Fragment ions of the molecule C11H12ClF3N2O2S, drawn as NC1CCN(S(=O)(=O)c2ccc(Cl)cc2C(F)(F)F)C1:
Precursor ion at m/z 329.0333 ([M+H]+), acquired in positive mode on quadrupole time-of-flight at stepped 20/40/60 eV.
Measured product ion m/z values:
144.0188:8 147.9894:7 175.9843:17 178.9876:100[C7H3ClF3+] 242.9502:29[C7H3ClF3O2S+] 309.0279:4[C11H12ClF2N2O2S+] 312.0069:52[C11H10ClF3NO2S+] 329.0335:90[C11H13ClF3N2O2S+]
Collision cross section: 167.4
